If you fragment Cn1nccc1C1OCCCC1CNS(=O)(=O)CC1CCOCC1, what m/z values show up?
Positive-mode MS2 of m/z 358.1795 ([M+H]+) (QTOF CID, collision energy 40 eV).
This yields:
strong (>30%): 163.043 [C6H11O3S+] 167.118 [C9H15N2O+]
medium (5-30%): 81.071 [C6H9+] 95.062 97.066 [C6H9O+] 179.119 [C10H15N2O+]
weak (<5%): 121.077 [C7H9N2+] 122.086 149.107 [C9H13N2+]
CCS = 185.5
